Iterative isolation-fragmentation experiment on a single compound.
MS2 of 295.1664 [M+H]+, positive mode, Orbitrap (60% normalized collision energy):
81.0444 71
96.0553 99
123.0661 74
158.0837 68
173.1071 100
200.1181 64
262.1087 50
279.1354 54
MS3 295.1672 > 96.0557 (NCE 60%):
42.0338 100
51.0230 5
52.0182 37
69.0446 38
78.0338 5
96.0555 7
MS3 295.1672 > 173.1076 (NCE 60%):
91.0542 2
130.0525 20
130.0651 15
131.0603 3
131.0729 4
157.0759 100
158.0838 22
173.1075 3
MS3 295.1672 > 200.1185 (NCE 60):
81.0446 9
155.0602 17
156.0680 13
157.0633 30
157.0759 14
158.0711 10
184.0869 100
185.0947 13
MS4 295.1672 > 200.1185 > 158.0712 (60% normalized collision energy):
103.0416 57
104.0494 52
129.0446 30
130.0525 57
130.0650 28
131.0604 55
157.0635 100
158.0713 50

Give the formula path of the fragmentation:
C16H19N6+ -(C12H13N3)-> C4H6N3+
C16H19N6+ -(C5H6N4)-> C11H13N2+
C16H19N6+ -(C4H5N3)-> C12H14N3+ -(C3H6)-> C9H8N3+
FORMULA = C16H18N6
SMILES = n1ccc(N)nc1CNc1ncnc2ccc(C(C)C)cc12
